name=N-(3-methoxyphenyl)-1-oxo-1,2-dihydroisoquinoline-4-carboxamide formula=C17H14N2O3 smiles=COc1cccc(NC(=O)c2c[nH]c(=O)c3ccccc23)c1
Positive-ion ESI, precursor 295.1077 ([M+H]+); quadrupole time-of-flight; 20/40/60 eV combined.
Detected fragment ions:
ProductMz	int
124.077	100
172.040	96
295.109	76
89.039	39
144.045	29
93.058	15
109.053	14
92.050	14
146.061	12
116.050	11
128.050	9
81.058	7
Collision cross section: 170.1
